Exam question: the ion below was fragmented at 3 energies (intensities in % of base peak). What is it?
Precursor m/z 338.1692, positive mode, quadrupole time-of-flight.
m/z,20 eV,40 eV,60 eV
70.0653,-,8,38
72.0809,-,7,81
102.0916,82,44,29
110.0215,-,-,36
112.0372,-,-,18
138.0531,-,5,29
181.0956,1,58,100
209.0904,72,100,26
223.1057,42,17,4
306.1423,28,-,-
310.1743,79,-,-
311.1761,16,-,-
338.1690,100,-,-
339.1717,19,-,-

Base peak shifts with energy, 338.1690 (C14H23F3N3O3+) first, then 181.0956 (C7H12F3N2+) at the top of the ramp.
1. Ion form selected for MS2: [M+H]+
2. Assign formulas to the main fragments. 310.1743 C13H23F3N3O2+; 306.1423 C13H19F3N3O2+; 223.1057 C9H14F3N2O+; 209.0904 C8H12F3N2O+; 181.0956 C7H12F3N2+; 138.0531 C5H7F3N+; 112.0372 C3H5F3N+; 110.0215 C3H3F3N+
3. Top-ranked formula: C14H22F3N3O3
4. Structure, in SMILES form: COCCN1CCCN(C2CCN(CC(F)(F)F)C2=O)CC1=O
5. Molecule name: 1-(2-methoxyethyl)-4-[2-oxo-1-(2,2,2-trifluoroethyl)pyrrolidin-3-yl]-1,4-diazepan-2-one
